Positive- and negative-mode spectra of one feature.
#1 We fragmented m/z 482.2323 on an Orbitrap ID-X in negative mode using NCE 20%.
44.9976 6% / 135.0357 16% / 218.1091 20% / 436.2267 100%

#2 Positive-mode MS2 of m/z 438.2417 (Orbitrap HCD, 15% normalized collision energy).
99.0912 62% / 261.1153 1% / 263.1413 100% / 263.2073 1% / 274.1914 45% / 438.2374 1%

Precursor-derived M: 437.2341 from 482.2323 as [M+HCOO]-, 437.2344 from 438.2417 as [M+H]+.
- Which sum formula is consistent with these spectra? C23H28FN7O
- Exercise: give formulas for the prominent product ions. from the [M+HCOO]- precursor, 436.2267 C23H27FN7O-
- What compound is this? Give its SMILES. CC(C)(C)c1ccc(NC(=O)N2CCN(Cc3nnnn3-c3ccc(F)cc3)CC2)cc1
